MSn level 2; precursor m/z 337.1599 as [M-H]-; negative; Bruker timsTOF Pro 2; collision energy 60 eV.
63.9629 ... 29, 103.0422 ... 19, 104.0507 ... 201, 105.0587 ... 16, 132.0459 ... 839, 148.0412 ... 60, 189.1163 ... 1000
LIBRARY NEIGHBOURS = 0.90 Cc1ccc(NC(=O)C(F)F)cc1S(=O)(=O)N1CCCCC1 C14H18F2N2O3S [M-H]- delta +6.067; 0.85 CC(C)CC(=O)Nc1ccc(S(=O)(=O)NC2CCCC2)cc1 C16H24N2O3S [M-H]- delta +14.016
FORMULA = C17H26N2O3S
SMILES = Cc1ccc(NC(=O)C(C)(C)C)cc1S(=O)(=O)N1CCCCC1
